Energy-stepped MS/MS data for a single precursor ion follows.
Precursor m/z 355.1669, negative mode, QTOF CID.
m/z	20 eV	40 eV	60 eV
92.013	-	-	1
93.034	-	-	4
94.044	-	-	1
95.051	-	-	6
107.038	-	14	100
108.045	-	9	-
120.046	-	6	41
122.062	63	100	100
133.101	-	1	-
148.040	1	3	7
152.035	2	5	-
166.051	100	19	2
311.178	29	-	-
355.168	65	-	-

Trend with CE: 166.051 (C8H8NO3-) dominant early, 122.062 (C7H8NO-) dominant late.
Adduct: [M-H]-
Fragments: 311.178 C19H23N2O2-; 166.051 C8H8NO3-; 122.062 C7H8NO-; 120.046 C7H6NO-; 107.038 C6H5NO-
Formula: C20H24N2O4
Smiles: Cc1cc(C)c(CCNC(=O)COC(=O)c2ccc(C)[nH]c2=O)c(C)c1
Name: {[2-(2,4,6-trimethylphenyl)ethyl]carbamoyl}methyl 6-methyl-2-oxo-1,2-dihydropyridine-3-carboxylate
